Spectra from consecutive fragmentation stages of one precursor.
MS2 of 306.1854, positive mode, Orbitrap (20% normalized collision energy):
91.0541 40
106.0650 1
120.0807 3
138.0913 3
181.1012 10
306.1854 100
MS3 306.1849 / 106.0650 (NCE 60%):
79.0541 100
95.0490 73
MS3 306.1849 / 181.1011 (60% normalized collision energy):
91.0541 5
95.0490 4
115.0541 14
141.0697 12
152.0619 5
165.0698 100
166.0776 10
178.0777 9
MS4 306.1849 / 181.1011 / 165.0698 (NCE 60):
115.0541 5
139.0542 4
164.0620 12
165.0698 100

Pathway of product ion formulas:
C21H24NO+, minus C14H16O gives C7H8N+
C21H24NO+, minus C7H11NO gives C14H13+, minus CH4 gives C13H9+
1. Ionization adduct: [M+H]+
2. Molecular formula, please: C21H23NO
3. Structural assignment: O=C(C1CC=CCC1)N(Cc1ccccc1)Cc1ccccc1
